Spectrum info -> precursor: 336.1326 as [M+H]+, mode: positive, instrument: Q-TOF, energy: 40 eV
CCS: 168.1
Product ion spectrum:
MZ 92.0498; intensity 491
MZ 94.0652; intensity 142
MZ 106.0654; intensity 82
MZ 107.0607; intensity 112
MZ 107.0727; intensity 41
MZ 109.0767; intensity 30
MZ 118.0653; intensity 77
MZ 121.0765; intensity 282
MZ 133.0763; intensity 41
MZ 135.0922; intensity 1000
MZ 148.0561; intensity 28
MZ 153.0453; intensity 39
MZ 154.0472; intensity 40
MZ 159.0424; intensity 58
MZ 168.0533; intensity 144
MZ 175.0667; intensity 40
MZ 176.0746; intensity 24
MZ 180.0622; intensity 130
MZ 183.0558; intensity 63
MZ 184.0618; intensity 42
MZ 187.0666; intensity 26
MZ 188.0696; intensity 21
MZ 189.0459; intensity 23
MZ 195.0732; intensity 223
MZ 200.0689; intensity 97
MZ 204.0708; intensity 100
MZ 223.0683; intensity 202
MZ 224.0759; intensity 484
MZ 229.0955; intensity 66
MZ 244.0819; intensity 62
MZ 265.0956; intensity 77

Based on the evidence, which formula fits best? C17H16F3N3O. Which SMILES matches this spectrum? O=C1NCCN(Cc2ccccn2)C1c1ccccc1C(F)(F)F. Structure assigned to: 4-[(pyridin-2-yl)methyl]-3-[2-(trifluoromethyl)phenyl]piperazin-2-one.
